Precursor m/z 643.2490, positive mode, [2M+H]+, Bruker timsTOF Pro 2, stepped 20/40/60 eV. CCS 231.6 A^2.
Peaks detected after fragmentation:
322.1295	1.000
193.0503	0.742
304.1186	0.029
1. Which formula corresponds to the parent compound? C16H19NO6
2. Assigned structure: COc1cc(C(=O)N2CCCC(C(=O)O)C2)cc2c1OCCO2
